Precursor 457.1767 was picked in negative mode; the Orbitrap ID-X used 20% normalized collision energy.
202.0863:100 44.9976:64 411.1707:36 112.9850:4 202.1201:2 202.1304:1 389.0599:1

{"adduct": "[M+HCOO]-", "formula": "C26H24N2O3", "fragments": "411.1707 C26H23N2O3-; 44.9976 CHO2-", "neutral_losses": "CH2O2 (formic acid from the adduct) to 411.1707", "smiles": "O=C1OC2(CCN(C(=O)NC(c3ccccc3)c3ccccc3)CC2)c2ccccc21"}
